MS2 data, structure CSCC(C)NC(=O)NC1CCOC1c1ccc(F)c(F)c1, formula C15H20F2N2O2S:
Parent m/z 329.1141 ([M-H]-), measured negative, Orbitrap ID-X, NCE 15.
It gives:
  <mz>41.9984</mz><i>126</i> CNO-
  <mz>46.9959</mz><i>368</i> CH3S-
  <mz>59.0250</mz><i>483</i> CH3N2O-
  <mz>99.0564</mz><i>158</i> C4H7N2O-
  <mz>147.0602</mz><i>999</i> C5H11N2OS-
  <mz>224.0541</mz><i>91</i>
  <mz>240.0853</mz><i>168</i>
  <mz>241.0804</mz><i>99</i>
  <mz>281.1120</mz><i>696</i> C14H18FN2OS-
  <mz>329.1162</mz><i>462</i>
